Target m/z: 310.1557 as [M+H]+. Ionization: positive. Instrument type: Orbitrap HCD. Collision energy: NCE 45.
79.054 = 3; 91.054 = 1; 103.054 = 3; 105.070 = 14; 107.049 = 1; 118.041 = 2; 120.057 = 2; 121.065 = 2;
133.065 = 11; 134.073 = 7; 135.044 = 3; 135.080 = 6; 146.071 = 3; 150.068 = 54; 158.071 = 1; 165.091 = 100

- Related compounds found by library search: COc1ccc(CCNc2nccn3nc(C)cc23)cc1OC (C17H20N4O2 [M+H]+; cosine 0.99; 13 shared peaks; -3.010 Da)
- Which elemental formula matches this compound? C18H19N3O2
- Marker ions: 121.065 = methoxybenzyl
- Structure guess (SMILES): COc1ccc(CCNc2cnc3ccccc3n2)cc1OC
